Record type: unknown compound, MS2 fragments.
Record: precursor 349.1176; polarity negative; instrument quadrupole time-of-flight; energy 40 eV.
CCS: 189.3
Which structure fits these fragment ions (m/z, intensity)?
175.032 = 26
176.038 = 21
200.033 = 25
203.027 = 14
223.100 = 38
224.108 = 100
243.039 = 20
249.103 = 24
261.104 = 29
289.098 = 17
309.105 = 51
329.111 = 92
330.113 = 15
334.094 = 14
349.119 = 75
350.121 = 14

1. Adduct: [M-H]-
2. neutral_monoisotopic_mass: 350.1242
3. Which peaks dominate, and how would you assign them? 329.111 C18H15F2N2O2-; 309.105 C18H14FN2O2-; 224.108 C15H14NO-
4. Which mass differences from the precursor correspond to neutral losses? FH (hydrogen fluoride) to 329.111
5. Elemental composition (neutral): C18H17F3N2O2
6. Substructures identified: amide, benzene ring, trifluoromethyl
7. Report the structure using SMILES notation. CCc1ccc(C(=O)Nc2ccc(C(=O)NCC(F)(F)F)cc2)cc1
